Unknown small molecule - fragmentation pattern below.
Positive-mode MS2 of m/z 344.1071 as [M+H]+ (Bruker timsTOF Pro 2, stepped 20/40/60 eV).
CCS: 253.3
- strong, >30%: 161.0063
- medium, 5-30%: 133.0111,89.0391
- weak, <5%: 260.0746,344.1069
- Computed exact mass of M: 343.0991
- Ion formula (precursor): C17H18N3O3S+
- Annotate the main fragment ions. 260.0746 C14H14NO2S+; 161.0063 C9H5OS+; 133.0111 C8H5S+
- The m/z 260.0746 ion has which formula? C14H14NO2S+
- What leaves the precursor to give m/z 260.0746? C3H4N2O
- Neutral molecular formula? C17H17N3O3S
- Rings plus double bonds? 11
- Which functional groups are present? amide; methoxy; benzene ring; pyrrolidine; thiophene
- Give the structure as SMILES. COC1CC(c2nnc(C)o2)N(C(=O)c2csc3ccccc23)C1
